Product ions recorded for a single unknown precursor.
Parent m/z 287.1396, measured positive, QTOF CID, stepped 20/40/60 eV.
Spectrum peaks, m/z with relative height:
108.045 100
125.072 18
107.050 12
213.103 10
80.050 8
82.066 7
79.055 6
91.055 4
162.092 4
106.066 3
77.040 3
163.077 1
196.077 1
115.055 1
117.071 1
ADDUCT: [M+H]+
NEUTRAL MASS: 286.1317
PRECURSOR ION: C16H19N2O3+
FRAGMENTS: 213.103 C13H13N2O+; 125.072 C6H9N2O+; 108.045 C6H6NO+; 82.066 C5H8N+; 80.050 C5H6N+
NEUTRAL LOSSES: C3H6O2 (C3H6O2 (methyl acetate or propionic acid)) to 213.103
DIAGNOSTIC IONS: 91.055 = benzyl/tropylium, 77.040 = phenyl
FORMULA: C16H18N2O3
RDBE: 9
GROUPS: carboxylic acid; amide; benzene ring
SMILES: CC(C(=O)O)C(NC(=O)c1cccn1C)c1ccccc1
